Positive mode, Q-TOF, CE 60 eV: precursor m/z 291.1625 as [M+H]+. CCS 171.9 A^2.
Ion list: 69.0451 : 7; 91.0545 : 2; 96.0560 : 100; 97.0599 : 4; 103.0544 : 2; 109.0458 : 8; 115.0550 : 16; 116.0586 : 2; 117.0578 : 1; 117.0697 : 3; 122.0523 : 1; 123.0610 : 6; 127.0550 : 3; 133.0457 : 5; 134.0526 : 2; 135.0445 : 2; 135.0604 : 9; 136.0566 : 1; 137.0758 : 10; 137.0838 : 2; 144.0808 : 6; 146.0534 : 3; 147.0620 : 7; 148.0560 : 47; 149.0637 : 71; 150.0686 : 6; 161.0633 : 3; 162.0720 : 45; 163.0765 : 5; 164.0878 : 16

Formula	C15H19FN4O
Groups	tertiary amine; benzene ring; morpholine; aryl fluoride
Smiles	n1cc(CN2CCOC(c3ccc(F)c(C)c3)C2)nn1C
